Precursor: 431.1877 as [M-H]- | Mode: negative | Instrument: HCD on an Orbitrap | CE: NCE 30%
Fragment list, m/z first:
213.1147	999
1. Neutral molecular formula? C20H28N6O3S
2. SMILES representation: CCS(=O)(=O)N1CCC(NC(=O)N2CCCC2c2nc(-c3ccccc3)n[nH]2)CC1
